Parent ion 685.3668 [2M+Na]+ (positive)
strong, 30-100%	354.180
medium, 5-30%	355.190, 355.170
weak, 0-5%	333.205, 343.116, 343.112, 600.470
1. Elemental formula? C18H25N3O3
2. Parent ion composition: C36H50N6NaO6+
3. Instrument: Bruker timsTOF Pro 2
4. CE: 20 eV
5. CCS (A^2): 258.6
